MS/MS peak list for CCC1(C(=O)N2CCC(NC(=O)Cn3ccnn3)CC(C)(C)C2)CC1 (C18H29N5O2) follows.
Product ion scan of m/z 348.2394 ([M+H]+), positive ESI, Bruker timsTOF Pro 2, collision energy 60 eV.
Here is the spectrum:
67.055|14 [C5H7+] 69.071|100 [C5H9+] 81.071|14 [C6H9+] 97.065|59 [C6H9O+] 98.060|14 [C5H8NO+] 107.085|15 [C8H11+] 124.113|29 [C8H14N+] 126.129|17 [C8H16N+]
